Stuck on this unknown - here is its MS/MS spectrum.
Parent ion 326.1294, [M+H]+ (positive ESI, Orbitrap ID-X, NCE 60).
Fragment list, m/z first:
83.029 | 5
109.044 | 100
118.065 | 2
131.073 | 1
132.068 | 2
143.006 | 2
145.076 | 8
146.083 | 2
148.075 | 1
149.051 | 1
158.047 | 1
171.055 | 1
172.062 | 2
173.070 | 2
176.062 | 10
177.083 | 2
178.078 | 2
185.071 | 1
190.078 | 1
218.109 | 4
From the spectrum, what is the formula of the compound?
C18H16FN3O2
Structure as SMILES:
Cc1cc2cc(NC(=O)C(=O)NCc3ccc(F)cc3)ccc2[nH]1
